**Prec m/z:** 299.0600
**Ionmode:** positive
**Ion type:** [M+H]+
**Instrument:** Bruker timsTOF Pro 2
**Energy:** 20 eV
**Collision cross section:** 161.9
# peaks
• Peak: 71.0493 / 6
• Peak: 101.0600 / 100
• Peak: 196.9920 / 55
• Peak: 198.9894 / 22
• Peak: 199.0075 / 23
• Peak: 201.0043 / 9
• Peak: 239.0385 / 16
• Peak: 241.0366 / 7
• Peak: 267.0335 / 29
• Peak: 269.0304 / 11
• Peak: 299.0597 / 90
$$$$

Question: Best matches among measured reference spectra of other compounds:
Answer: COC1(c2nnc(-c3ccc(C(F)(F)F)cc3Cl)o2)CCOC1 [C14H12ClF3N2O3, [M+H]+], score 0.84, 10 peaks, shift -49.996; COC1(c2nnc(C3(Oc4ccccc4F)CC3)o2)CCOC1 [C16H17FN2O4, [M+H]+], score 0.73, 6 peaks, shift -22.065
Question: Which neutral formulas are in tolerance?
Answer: C13H12ClFN2O3 (+2.3 ppm), C9H5F3N8O (-3.8 ppm), C9H16FN2O4PS (-8.5 ppm), C16H8F2N2O2 (-8.9 ppm); 62 CHNOPSFCl formulas within 10 ppm
Question: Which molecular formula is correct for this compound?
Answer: C13H12ClFN2O3
Question: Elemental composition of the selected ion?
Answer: C13H13ClFN2O3+
Question: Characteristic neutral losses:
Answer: CH4O (methanol) to 267.0335
Question: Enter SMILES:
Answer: COC1(c2nnc(-c3ccc(F)cc3Cl)o2)CCOC1
Question: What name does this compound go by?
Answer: 2-(2-chloro-4-fluorophenyl)-5-(3-methoxyoxolan-3-yl)-1,3,4-oxadiazole
